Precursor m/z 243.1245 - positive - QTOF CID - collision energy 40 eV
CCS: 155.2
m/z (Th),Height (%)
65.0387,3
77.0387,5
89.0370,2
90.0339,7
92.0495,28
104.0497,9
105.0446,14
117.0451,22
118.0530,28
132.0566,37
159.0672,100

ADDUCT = [M+H]+
FORMULA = C13H14N4O
SMILES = c1cccc2c(-c3noc(C(C)CC)n3)n[nH]c12
NAME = 3-{5-[(2S)-butan-2-yl]-1,2,4-oxadiazol-3-yl}-1H-indazole
